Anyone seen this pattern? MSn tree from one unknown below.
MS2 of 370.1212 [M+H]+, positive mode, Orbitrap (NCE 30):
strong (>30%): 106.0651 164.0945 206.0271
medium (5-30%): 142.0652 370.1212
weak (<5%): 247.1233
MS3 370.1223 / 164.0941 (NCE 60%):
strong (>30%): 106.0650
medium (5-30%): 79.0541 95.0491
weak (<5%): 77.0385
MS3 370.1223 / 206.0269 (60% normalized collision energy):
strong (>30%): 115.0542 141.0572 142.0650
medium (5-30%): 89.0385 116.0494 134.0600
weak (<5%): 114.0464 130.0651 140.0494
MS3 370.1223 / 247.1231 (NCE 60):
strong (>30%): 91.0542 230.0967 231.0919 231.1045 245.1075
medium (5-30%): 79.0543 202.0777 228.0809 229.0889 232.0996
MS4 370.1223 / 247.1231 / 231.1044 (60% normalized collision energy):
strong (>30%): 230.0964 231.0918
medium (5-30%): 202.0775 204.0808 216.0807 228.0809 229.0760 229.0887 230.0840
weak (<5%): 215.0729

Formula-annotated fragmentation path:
C19H20N3O3S+, minus C10H8NO2S gives C9H12N2O+
C19H20N3O3S+, minus C9H12N2O gives C10H8NO2S+
- Based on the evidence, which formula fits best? C19H19N3O3S
- 2D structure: c1(CC(=O)NC)ccc(NS(=O)(=O)c2c(C)ccc3cccnc23)cc1
